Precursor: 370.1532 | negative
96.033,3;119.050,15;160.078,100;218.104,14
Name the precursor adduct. [M+HCOO]-
Formula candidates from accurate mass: C12H22F3N5S (+0.6 ppm), C17H19N5O2 (+3.5 ppm), C12H25FN3O4P (-5.1 ppm), C14H25F2NO3S (+8.2 ppm); 29 CHNOPSFCl formulas within 10 ppm
State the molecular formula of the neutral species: C17H19N5O2
Which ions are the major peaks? 160.078 C10H10NO-, 119.050 C8H7O-
Canonical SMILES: CC(NC(=O)NCc1nnc2n1CCC2)c1cc2ccccc2o1
Instrument: Bruker timsTOF Pro 2
Collision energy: 40 eV
Collision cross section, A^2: 192.0
